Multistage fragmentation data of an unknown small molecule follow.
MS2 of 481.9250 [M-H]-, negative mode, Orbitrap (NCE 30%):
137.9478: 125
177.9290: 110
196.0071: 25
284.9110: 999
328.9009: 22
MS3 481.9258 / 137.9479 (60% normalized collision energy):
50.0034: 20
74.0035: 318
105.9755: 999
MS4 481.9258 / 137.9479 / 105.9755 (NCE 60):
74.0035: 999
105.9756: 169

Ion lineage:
C18H10Cl2N3O3S3-, minus C13H10Cl2N2O3S gives C5NS2-, minus S gives C5NS-
formula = C18H11Cl2N3O3S3
smiles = CS(=O)(=O)c1ccc(NC(=O)c2cc(C#N)c(Sc3c(Cl)cncc3Cl)s2)cc1
